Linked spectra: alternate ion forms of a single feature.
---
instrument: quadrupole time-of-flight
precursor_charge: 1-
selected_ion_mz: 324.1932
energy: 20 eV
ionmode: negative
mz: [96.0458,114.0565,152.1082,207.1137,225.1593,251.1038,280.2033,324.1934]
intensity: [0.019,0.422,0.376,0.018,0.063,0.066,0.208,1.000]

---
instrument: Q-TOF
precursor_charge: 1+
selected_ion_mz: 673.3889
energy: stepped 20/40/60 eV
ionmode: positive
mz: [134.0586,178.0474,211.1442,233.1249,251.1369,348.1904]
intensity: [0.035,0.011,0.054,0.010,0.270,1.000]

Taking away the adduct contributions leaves 325.2005 from 324.1932 as [M-H]-, 325.1998 from 673.3889 as [2M+Na]+.
- Assigned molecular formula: C16H27N3O4
- Major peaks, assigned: from the [2M+Na]+ precursor, 348.1904 C16H27N3NaO4+; 211.1442 C11H19N2O2+; 134.0586 C6H9NNaO+
- Enter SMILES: CCN(CC)C(=O)N1CCCC(C(=O)N(CC(=O)O)C2CC2)C1
